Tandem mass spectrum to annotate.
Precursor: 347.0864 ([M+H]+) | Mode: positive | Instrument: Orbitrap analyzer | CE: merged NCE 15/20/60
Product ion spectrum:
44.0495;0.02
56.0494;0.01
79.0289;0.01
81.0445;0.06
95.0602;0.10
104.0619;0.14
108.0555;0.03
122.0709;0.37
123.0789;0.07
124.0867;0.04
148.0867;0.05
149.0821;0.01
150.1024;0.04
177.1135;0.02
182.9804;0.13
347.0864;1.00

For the [M+H]+ case the neutral comes to 347.0864 - 1.0073 = 346.0791 Da.
Elemental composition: C16H19BrN4, -0.5 ppm, RDBE 9.
Consistent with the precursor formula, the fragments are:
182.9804 C8H8Br+, loss of C8H12N4
148.0867 C8H10N3+, loss of C8H10BrN
123.0789 C6H9N3+, loss of C10H11BrN
122.0709 C6H8N3+, loss of C10H12BrN
104.0619 C8H8+, loss of C8H12BrN4
95.0602 C5H7N2+, loss of C11H13BrN2
81.0445 C4H5N2+, loss of C12H15BrN2
Observed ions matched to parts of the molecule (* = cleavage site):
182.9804 *CCc1ccc(Br)cc1
148.0867 *CCN(CC*)c1ccncn1
104.0619 *CCc1ccc(*)cc1
95.0602 *CN1CCN(*)CC1
Everything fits 4-{4-[2-(4-bromophenyl)ethyl]piperazin-1-yl}pyrimidine, C16H19BrN4, SMILES Brc1ccc(CCN2CCN(c3ccncn3)CC2)cc1.
